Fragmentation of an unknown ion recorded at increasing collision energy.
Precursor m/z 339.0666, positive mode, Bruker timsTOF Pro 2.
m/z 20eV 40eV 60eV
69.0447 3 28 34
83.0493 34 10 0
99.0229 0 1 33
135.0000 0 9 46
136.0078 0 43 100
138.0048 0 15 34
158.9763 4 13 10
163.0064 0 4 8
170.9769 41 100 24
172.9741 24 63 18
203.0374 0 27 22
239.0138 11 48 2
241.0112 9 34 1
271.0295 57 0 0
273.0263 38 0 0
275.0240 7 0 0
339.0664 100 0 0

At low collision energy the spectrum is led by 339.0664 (C16H17Cl2N2O2+); at high energy, 136.0078 (C8H5Cl+) takes over.
Adduct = [M+H]+
Fragments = 271.0295 C13H13Cl2O2+, 239.0138 C11H9Cl2N2+, 203.0374 C11H8ClN2+, 170.9769 C8H5Cl2+, 158.9763 C7H5Cl2+, 136.0078 C8H5Cl+, 135.0000 C8H4Cl+, 83.0493 C5H7O+
Formula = C16H16Cl2N2O2
Smiles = C=CCCC(=O)OC(Cn1ccnc1)c1ccc(Cl)cc1Cl
